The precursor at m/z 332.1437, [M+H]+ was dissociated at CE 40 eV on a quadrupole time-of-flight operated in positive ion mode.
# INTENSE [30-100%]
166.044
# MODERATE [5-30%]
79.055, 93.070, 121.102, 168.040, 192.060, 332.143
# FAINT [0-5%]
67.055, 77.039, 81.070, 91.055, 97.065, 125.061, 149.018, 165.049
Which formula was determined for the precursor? C17H22N3O2S+
Formula: C17H21N3O2S
Which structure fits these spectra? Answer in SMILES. Cc1csc2ncnc(NC3CC4(CCC(C(=O)O)CC4)C3)c12
